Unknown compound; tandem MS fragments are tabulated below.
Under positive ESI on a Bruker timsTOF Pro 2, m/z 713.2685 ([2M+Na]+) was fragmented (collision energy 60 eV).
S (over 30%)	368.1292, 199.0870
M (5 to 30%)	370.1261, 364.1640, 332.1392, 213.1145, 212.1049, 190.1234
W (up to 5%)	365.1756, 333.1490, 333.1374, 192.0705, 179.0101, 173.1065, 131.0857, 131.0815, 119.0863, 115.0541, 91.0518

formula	C19H23NO3S
name	2-methyl-2-phenyl-N-(2-phenylmethanesulfonylethyl)propanamide
smiles	CC(C)(C(=O)NCCS(=O)(=O)Cc1ccccc1)c1ccccc1
